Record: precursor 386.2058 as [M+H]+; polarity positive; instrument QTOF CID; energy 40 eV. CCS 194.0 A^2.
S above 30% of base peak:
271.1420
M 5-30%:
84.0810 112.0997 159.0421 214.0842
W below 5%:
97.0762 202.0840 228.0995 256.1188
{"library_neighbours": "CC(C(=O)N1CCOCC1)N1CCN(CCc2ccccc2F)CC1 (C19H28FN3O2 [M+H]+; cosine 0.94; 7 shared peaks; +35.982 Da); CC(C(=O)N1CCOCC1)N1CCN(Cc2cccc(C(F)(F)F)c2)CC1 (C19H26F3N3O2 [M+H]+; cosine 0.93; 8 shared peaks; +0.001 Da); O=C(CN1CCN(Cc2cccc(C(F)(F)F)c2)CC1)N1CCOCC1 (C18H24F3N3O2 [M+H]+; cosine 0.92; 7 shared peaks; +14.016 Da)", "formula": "C19H26F3N3O2", "fragments": "271.1420 C14H18F3N2+, 214.0842 C11H11F3N+, 159.0421 C8H6F3+, 112.0997 C6H12N2+, 84.0810 C5H10N+", "groups": "amide; tertiary amine; benzene ring; piperazine; morpholine; trifluoromethyl", "smiles": "c1cc(CN2CCN(C(C)C(=O)N3CCOCC3)CC2)ccc1C(F)(F)F"}
